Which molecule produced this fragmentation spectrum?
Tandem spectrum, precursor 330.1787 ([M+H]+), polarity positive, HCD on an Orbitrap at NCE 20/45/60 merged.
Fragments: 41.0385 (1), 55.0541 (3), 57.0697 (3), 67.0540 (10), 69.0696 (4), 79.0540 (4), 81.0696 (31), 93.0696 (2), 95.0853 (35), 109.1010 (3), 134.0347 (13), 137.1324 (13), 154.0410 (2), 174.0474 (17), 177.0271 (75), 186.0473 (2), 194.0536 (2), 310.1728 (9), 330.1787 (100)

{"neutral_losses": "FH (hydrogen fluoride) to 310.1728", "formula": "C16H22F3N3O", "smiles": "Cn1ncc(C(=O)N2CC3(C)CC2CC(C)(C)C3)c1C(F)(F)F", "name": "1,3,3-trimethyl-6-[1-methyl-5-(trifluoromethyl)-1H-pyrazole-4-carbonyl]-6-azabicyclo[3.2.1]octane"}
